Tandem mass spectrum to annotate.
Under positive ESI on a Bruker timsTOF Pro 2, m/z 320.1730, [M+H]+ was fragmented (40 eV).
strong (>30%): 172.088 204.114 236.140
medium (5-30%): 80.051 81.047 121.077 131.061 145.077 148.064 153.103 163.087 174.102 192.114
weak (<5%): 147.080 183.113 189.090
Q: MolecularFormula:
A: C15H21N5O3
Q: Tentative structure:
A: n1oc(C2CC(OC)CN2c2cc(C)nc(COC)n2)nc1C
Q: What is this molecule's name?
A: 4-[(2R,4R)-4-methoxy-2-(3-methyl-1,2,4-oxadiazol-5-yl)pyrrolidin-1-yl]-2-(methoxymethyl)-6-methylpyrimidine
